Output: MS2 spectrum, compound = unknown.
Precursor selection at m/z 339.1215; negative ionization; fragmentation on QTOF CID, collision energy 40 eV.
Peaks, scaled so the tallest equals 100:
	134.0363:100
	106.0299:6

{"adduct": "[M-H]-", "neutral_mass": "340.1284", "precursor_ion": "C16H15N6O3-", "fragments": "134.0363 C6H4N3O-", "formula": "C16H16N6O3", "rdbe": "12", "groups": "amide, urea, benzene ring, pyridine", "smiles": "NC(=O)Nc1ccc(NC(=O)CCn2nc3ccccn3c2=O)cc1", "name": "N-[4-(carbamoylamino)phenyl]-3-{3-oxo-2H,3H-[1,2,4]triazolo[4,3-a]pyridin-2-yl}propanamide"}
